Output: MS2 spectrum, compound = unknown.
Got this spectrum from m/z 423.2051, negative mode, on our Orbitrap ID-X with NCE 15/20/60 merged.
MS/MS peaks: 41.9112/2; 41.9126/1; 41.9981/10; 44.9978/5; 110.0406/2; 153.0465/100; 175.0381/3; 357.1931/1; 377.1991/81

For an [M+HCOO]- ion, the uncharged species has mass 423.2051 - 44.9982 = 378.2069 Da.
Formula: C19H27FN4O3, +0.5 ppm, RDBE 8 (one of 26 candidates at 5 ppm).
Product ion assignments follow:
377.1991 C19H26FN4O3-, loss of formic acid from the adduct (CH2O2)
175.0381 C8H5N3O2-, loss of C12H23FNO3
153.0465 C7H6FN2O-, loss of C13H22N2O4
41.9981 CNO-, loss of C19H28FN3O4; cyanate
These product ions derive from NC(=O)c1ccc(F)c(NC(=O)NCC2(N3CCOCC3)CCCCC2)c1, molecular formula C19H27FN4O3.
